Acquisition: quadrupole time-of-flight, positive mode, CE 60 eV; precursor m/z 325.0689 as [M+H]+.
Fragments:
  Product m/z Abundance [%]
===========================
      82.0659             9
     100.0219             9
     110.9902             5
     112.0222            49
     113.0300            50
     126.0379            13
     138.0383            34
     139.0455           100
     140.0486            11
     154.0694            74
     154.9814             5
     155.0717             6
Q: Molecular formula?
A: C14H16N2O3S2
Q: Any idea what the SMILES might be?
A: C(C)C(C)(NC(=O)c1ccc(C(=O)O)s1)c1nc(C)cs1
